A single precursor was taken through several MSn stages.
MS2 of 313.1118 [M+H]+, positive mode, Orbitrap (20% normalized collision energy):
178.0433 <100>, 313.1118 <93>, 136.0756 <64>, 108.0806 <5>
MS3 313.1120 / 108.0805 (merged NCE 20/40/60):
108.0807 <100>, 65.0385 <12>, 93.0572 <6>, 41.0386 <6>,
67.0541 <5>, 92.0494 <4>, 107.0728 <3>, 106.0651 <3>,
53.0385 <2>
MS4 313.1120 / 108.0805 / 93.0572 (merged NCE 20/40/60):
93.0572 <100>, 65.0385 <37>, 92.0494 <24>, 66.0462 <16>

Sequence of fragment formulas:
C16H17N4OS+, minus C9H7N3OS gives C7H10N+, minus CH3 gives C6H7N+
FORMULA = C16H16N4OS
SMILES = Cc1ccc(C)n1CC(=O)Nc1nc(-c2ccccn2)cs1
